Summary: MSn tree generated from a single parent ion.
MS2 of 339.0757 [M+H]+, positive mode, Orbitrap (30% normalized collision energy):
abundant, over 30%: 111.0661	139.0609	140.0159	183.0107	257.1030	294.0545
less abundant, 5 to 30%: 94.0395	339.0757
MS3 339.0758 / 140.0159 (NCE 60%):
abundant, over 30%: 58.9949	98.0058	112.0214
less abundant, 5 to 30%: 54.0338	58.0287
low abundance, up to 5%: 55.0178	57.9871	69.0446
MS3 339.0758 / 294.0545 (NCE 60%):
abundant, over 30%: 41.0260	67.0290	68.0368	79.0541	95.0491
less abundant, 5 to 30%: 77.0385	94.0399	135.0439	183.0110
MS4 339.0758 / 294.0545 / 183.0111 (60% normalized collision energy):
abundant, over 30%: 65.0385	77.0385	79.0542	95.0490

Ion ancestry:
C13H15N4O5S+, minus C7H9N3O4 gives C6H6NOS+
C13H15N4O5S+, minus CH3NO gives C12H12N3O4S+, minus C4H5N3O gives C8H7O3S+
Q: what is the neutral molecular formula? C13H14N4O5S. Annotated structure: O=C(O)c1ccc(S(=O)(=O)Nc2cnn(CC(N)=O)c2)cc1C. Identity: 4-{[1-(carbamoylmethyl)-1H-pyrazol-4-yl]sulfamoyl}-2-methylbenzoic acid.
